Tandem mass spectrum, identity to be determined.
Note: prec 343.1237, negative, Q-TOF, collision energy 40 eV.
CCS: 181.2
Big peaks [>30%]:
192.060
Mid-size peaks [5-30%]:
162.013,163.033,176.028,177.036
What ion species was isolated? [M-H]-
Proposed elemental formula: C17H20N4O2S
SMILES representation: c1(CC)cc2c(N(C)Cc3c[nH]c(C)c(OC)c3=O)ncnc2s1
